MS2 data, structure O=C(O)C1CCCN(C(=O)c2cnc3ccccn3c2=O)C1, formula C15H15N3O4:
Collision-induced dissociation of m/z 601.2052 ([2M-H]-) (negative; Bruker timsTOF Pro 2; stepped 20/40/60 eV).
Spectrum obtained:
145.041 (3, C8H5N2O-), 158.072 (8, C9H8N3-), 212.119 (8, C13H14N3-), 256.109 (17, C14H14N3O2-), 300.099 (100, C15H14N3O4-)
